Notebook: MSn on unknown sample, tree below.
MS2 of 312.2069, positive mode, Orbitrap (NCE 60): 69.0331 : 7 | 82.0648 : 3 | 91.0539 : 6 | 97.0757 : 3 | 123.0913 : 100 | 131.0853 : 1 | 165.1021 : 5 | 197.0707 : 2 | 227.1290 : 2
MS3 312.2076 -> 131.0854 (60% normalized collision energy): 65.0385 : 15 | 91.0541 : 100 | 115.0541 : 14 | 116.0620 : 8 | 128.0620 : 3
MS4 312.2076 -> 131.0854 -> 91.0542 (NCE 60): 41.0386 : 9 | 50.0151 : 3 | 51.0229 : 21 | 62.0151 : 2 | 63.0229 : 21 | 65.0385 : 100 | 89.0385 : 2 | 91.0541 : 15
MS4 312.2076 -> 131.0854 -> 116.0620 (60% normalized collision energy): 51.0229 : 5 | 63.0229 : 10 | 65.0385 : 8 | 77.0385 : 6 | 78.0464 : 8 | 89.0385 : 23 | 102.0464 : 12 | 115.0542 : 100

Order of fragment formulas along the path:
C19H26N3O+ -(C9H15N3O)-> C10H11+ -(C3H4)-> C7H7+
C19H26N3O+ -(C9H15N3O)-> C10H11+ -(CH3)-> C9H8+
adduct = [M+H]+
formula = C19H25N3O
smiles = Cc1n[nH]c(C)c1C(C)CC(=O)N1CC(C)C1c1ccccc1
